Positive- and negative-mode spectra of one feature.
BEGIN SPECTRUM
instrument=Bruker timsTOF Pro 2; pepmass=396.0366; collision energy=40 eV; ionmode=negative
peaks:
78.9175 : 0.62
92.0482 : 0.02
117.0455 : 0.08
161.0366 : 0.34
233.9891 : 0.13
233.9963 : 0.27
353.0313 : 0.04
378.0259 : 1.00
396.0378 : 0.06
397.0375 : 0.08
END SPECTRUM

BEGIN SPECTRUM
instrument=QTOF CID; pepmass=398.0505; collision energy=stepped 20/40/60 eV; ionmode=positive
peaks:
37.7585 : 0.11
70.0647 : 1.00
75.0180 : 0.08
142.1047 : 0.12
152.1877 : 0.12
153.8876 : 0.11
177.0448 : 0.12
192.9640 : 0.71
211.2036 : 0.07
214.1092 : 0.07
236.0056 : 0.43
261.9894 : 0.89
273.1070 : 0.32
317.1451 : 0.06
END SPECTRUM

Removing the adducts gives 397.0439 from 396.0366 as [M-H]-, 397.0432 from 398.0505 as [M+H]+.
Question: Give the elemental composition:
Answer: C19H16BrN3O2
Question: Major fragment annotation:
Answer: from the [M+H]+ precursor, 273.1070 C18H13N2O+, 261.9894 C12H9BrNO+
Question: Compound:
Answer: 5-(2-bromophenyl)-N-(2-carbamoylphenyl)-1-methyl-1H-pyrrole-2-carboxamide
Question: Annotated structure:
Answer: c1(C(N)=O)ccccc1NC(=O)c1ccc(-c2ccccc2Br)n1C
